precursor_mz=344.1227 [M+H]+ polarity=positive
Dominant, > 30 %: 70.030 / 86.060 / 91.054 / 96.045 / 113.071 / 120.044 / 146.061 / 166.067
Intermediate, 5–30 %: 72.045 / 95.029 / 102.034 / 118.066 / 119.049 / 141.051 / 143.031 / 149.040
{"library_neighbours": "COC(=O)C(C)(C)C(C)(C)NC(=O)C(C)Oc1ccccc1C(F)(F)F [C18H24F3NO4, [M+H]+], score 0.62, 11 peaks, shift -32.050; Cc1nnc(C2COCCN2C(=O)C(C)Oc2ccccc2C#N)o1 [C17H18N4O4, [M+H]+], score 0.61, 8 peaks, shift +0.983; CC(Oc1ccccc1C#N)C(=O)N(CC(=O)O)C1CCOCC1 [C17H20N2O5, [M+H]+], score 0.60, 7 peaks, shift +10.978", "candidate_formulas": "C10H20ClF2N7S (-0.9 ppm), C11H22ClN3O7 (+2.3 ppm), C15H16F3N3O3 (+3.1 ppm), C20H19ClFNO (+4.4 ppm), C14H24ClF2NO2S (-8.8 ppm); 71 CHNOPSFCl formulas within 10 ppm", "formula": "C15H16F3N3O3", "precursor_ion": "C15H17F3N3O3+", "fragments": "146.061 C9H8NO+, 113.071 C5H9N2O+, 96.045 C5H6NO+", "smiles": "Cc1noc(C)c1NC(=O)NCCOc1ccccc1C(F)(F)F", "instrument": "Bruker timsTOF Pro 2", "collision_energy": "60 eV", "ccs": "172.9"}
